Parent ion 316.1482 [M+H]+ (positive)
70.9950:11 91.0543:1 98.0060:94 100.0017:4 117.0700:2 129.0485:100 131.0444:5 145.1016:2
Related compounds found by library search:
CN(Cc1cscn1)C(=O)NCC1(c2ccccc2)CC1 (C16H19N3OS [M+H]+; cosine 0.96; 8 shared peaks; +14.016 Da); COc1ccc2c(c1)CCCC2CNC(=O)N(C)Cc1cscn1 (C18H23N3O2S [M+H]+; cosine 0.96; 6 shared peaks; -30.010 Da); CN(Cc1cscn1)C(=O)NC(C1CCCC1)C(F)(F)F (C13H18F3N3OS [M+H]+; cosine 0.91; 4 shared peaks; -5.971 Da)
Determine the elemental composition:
C17H21N3OS
What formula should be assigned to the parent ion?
C17H22N3OS+
Moieties:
urea, benzene ring, thiazole
Which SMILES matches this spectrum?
CN(Cc1cscn1)C(=O)NCC1CCCc2ccccc21
Substance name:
3-methyl-1-[(1,2,3,4-tetrahydronaphthalen-1-yl)methyl]-3-[(1,3-thiazol-4-yl)methyl]urea
Instrument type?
Bruker timsTOF Pro 2
Energy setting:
20/40/60 eV combined
CCS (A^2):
171.8
